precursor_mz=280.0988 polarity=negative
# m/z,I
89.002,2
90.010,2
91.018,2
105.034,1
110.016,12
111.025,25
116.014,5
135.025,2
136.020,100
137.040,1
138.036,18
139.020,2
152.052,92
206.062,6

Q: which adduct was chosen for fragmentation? [M-H]-. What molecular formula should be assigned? C14H16FNO4. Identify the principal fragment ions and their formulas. 152.052 C8H7FNO-. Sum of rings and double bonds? 7. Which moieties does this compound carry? carboxylic acid, amide, methoxy, benzene ring, aryl fluoride. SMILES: COc1ccc(C(C)NC(=O)C2(C(=O)O)CC2)cc1F. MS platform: Bruker timsTOF Pro 2. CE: 60 eV. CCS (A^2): 180.6.
